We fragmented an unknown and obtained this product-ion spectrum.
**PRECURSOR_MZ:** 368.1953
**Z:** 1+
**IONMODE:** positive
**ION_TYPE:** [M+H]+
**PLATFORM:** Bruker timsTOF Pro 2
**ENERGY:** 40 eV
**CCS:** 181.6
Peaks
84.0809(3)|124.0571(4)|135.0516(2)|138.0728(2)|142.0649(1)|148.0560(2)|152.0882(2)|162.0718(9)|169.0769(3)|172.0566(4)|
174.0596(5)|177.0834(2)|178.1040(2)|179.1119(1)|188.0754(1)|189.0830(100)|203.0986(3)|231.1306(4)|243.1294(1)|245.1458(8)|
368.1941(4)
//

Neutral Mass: 367.1871
Precursor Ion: C19H25F3N3O+
Fragments: 124.0571 C4H8F2NO+; 84.0809 C5H10N+
Formula: C19H24F3N3O
Rdbe: 8
Groups: tertiary amine; benzene ring; pyrazole; aryl fluoride
Smiles: CC1(C)Cc2c(cnn2-c2ccccc2F)CN(CCOCC(F)F)C1
Name: 5-[2-(2,2-difluoroethoxy)ethyl]-1-(2-fluorophenyl)-7,7-dimethyl-1H,4H,5H,6H,7H,8H-pyrazolo[4,3-c]azepine
